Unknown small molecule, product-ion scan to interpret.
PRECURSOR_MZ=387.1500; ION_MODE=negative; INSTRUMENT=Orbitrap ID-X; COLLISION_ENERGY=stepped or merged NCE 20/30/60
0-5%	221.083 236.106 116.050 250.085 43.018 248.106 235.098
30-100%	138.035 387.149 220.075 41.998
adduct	[M-H]-
formula	C24H21FN2O2
groups	amide, methoxy, benzene ring, indole, aryl fluoride
smiles	COc1ccc(C(CNC(=O)c2ccc(F)cc2)c2c[nH]c3ccccc23)cc1
